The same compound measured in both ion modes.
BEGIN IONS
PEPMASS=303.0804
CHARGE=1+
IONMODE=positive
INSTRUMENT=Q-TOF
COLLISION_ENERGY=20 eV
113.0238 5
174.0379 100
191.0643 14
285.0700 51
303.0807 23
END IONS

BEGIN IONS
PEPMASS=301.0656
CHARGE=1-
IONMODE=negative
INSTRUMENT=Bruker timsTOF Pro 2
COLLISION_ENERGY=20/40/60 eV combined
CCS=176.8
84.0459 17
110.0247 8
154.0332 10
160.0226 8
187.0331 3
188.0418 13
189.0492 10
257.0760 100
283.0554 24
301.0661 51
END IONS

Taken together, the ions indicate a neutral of 302.0731 from 303.0804 as [M+H]+, 302.0729 from 301.0656 as [M-H]-.
{"formula": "C15H14N2O3S", "fragments": "from the [M-H]- precursor, 283.0554 C15H11N2O2S-, 257.0760 C14H13N2OS-, 189.0492 C10H9N2S-, 188.0418 C10H8N2S-, 84.0459 C4H6NO-", "smiles": "O=C(O)C1CC1C(=O)NCc1csc(-c2ccccc2)n1"}
